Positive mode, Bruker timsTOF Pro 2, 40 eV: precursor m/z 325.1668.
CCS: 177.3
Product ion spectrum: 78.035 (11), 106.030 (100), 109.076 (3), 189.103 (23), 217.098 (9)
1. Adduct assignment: [M+H]+
2. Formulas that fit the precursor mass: C12H26Cl2N6 (-0.2 ppm), C18H20N4O2 (+2.8 ppm), C23H20N2 (-9.6 ppm); 33 CHNOPSFCl formulas within 10 ppm
3. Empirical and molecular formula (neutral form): C18H20N4O2
4. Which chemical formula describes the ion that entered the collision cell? C18H21N4O2+
5. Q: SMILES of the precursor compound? Cc1cccnc1NC(=O)C1CCCCN1C(=O)c1cccnc1
